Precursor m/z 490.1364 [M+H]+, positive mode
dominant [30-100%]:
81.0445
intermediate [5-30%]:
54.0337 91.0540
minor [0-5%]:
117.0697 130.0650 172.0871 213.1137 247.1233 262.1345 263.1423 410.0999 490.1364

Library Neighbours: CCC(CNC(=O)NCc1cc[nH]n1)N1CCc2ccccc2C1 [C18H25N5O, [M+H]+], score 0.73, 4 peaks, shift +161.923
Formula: C25H23N5O2S2
Smiles: N#Cc1ccc2c(c1)CN(S(=O)(=O)c1cccs1)C(Cc1ccccc1)CN2Cc1cnc[nH]1
Instrument: Orbitrap ID-X
Collision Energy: merged NCE 20/30/60
